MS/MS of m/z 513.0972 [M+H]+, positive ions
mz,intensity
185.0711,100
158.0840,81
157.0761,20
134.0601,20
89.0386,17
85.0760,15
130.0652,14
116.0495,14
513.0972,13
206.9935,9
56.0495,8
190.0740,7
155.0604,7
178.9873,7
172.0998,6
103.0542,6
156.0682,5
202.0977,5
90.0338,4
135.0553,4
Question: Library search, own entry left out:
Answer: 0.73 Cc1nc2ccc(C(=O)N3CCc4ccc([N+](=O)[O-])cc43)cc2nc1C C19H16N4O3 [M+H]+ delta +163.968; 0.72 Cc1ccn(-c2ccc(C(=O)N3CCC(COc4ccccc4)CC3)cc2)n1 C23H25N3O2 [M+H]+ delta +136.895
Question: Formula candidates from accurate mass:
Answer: C22H20ClF3N4O3S (+0.5 ppm), C15H28ClF2N4O5PS2 (+0.8 ppm), C17H23ClF6N4OS2 (-1.3 ppm), C16H17ClN10O8 (-3.9 ppm), C28H18ClFN4OS (+5.0 ppm); 303 CHNOPSFCl formulas within 5 ppm
Question: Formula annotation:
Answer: C22H20ClF3N4O3S
Question: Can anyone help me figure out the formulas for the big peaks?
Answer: 185.0711 C11H9N2O+; 158.0840 C10H10N2+; 157.0761 C10H9N2+; 134.0601 C8H8NO+; 130.0652 C9H8N+; 116.0495 C8H6N+; 89.0386 C7H5+; 85.0760 C4H9N2+
Question: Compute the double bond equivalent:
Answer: 13
Question: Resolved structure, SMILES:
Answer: Cc1ccnn1-c1ccc(C(=O)N2CCN(S(=O)(=O)c3ccc(Cl)c(C(F)(F)F)c3)CC2)cc1
Question: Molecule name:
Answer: Smurf1-IN-A01
Question: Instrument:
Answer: Orbitrap ID-X, MSn scans merged into one pseudo-MS2
Question: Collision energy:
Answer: merged NCE 15/20/40/45/60
